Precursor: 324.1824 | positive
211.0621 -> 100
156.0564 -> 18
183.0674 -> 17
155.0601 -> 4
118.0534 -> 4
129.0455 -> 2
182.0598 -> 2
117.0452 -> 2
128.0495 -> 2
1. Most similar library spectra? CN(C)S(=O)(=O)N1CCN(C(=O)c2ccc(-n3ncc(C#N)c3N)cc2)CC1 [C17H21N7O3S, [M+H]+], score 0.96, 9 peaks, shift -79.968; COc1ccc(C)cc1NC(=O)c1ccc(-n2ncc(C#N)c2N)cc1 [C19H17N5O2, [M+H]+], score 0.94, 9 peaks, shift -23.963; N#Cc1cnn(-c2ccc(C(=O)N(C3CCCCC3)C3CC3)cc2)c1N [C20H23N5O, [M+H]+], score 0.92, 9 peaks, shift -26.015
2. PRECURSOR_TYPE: [M+H]+
3. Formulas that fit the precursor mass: C18H21N5O (+1.6 ppm), C13H27FN3O3P (-7.1 ppm), C15H31ClNO2P (-9.2 ppm); 23 CHNOPSFCl formulas within 10 ppm
4. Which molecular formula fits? C18H21N5O
5. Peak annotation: 211.0621 C11H7N4O+; 183.0674 C10H7N4+; 156.0564 C9H6N3+
6. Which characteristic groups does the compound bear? amide; nitrile; benzene ring; pyrrolidine; pyrazole
7. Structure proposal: CC(C)C1CCCN1C(=O)c1ccc(-n2ncc(C#N)c2N)cc1
8. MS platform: Bruker timsTOF Pro 2
9. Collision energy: 40 eV
10. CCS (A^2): 187.0
